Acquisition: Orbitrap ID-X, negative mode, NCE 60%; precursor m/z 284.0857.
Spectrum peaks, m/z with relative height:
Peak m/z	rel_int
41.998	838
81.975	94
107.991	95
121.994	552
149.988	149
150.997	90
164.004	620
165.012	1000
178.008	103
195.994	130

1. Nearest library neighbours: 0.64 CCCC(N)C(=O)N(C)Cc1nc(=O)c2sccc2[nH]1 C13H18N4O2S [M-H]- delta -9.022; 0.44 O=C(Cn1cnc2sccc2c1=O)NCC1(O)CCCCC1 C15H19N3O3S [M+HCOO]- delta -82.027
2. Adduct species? [M-H]-
3. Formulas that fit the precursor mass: C12H13F2N3O3 (+1.7 ppm), C15H15N3OS (-2.1 ppm), C9H18Cl2FN5 (+2.3 ppm), C7H17ClFN7S (-3.1 ppm), C16H16NO2P (+3.9 ppm); 15 CHNOPSFCl formulas within 5 ppm
4. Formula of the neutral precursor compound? C15H15N3OS
5. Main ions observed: 178.008 C7H4N3OS-; 165.012 C7H5N2OS-; 164.004 C7H4N2OS-; 150.997 C6H3N2OS-; 149.988 C6H2N2OS-; 121.994 C5H2N2S-; 41.998 CNO-
6. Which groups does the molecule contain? secondary amine, benzene ring, thiophene, pyrimidine
7. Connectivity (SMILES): CC(NCc1nc(=O)c2sccc2[nH]1)c1ccccc1
